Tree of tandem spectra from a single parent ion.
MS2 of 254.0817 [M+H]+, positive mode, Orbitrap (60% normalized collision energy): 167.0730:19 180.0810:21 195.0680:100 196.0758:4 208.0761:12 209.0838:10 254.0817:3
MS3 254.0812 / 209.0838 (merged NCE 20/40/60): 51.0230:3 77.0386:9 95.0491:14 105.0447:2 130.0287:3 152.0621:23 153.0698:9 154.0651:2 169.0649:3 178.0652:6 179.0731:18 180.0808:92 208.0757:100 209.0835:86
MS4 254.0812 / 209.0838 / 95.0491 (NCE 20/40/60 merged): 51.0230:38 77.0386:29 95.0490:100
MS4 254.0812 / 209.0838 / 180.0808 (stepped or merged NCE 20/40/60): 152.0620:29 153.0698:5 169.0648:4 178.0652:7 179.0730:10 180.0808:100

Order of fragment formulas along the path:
C15H12NO3+, minus CHO2 gives C14H11NO+, minus CHO gives C13H10N+
Q: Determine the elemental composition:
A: C15H11NO3
Q: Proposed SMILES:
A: c1cccc2c1c(=O)c1ccccc1n2CC(=O)O
Q: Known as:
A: Cridanimod
